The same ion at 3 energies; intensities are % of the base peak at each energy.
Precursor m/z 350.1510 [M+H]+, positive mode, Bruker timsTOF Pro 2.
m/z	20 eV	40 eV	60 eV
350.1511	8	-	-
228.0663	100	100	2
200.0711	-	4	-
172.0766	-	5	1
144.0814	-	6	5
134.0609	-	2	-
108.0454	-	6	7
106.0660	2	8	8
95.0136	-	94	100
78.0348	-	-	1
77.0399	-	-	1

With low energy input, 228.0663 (C13H10NO3+) is the prominent product ion; with high energy input, 95.0136 (C5H3O2+) is.
- Determine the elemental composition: C20H19N3O3
- Structure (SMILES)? CC(NC(=O)c1ccccc1N(C)C(=O)c1ccco1)c1cccnc1
